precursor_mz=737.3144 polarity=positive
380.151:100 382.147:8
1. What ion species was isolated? [2M+Na]+
2. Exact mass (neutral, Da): 357.1623
3. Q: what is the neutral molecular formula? C18H23N5OS
4. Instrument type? Bruker timsTOF Pro 2
5. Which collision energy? 60 eV
6. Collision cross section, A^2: 282.2
